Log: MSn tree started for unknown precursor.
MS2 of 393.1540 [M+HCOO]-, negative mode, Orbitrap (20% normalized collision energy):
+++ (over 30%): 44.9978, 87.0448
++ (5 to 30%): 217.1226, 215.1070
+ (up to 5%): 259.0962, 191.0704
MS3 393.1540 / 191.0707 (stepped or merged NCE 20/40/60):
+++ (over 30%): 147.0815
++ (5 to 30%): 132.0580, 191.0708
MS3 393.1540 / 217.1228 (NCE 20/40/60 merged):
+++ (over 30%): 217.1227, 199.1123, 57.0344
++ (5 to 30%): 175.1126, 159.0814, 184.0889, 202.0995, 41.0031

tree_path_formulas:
C20H25O8-, minus C6H8O6 gives C14H17O2-
{"formula": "C19H24O6", "smiles": "C1=CC(=O)C(C)=CC2OC(=O)C(=C)C2C(OC(=O)C(C)C)CC1(C)O", "name": "tagitinin C", "main_genus": "Tithonia"}
